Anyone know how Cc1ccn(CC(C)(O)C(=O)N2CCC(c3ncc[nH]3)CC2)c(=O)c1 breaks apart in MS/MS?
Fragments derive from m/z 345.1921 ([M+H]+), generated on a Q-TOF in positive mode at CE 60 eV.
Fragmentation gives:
M/Z | 92.0502 | 94.0660 | 95.0736 | 110.0607 | 123.0684 | 124.0760 | 135.0921 | 148.0763 | 152.1189 | 166.0869 | 180.1137
Int. | 18 | 7 | 4 | 100 | 10 | 8 | 4 | 4 | 3 | 72 | 3
ann | C6H6N+ | C6H8N+ | C6H9N+ | C6H8NO+ | - | C7H10NO+ | C8H11N2+ | C9H10NO+ | C8H14N3+ | C9H12NO2+ | C9H14N3O+
